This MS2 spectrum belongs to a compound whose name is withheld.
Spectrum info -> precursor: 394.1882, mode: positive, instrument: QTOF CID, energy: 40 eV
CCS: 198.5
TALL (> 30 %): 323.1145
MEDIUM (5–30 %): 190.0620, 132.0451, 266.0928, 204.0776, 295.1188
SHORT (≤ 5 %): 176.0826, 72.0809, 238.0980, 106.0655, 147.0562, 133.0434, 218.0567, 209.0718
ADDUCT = [M+H]+
FRAGMENTS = 323.1145 C17H15N4O3+, 190.0620 C9H8N3O2+, 132.0451 C8H6NO+
NEUTRAL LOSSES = C4H9N (pyrrolidine) to 323.1145
FORMULA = C21H23N5O3
GROUPS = amide, tertiary amine, benzene ring, pyridine, pyrrolidine, pyrimidine
SMILES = Cn1c(=O)c2ccc(C(=O)Nc3ccccc3CN3CCCC3)nc2n(C)c1=O
